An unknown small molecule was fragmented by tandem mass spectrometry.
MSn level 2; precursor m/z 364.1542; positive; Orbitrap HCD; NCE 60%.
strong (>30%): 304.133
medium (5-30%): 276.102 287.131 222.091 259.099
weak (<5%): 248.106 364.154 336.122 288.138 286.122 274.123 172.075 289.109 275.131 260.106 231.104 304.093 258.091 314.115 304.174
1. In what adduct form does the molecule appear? [M+H]+
2. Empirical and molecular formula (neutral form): C22H21NO4
3. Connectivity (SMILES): COC(=O)C(O)c1c(C)nc2ccccc2c1-c1ccc2c(c1)CCCO2
